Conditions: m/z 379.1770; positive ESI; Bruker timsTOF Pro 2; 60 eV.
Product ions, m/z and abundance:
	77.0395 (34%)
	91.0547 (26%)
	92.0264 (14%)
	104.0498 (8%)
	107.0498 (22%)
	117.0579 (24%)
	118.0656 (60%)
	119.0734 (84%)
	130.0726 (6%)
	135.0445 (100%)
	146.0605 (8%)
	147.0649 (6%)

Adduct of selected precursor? [M+H]+
Q: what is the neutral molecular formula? C21H22N4O3
Putative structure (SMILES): COc1ccc(-c2nc(CNc3cc(C(=O)NC4CC4)ccc3C)no2)cc1
